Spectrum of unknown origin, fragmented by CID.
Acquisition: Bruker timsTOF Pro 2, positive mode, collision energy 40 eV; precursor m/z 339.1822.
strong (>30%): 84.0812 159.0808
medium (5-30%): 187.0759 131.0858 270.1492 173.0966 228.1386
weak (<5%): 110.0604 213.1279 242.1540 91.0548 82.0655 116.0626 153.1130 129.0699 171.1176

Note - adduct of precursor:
[M+H]+
Top-ranked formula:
C19H22N4O2
What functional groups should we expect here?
amide; benzene ring; piperidine; furan
SMILES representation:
Cc1ccc2c(CC(=O)N3CCCC(n4cncn4)C3)coc2c1C
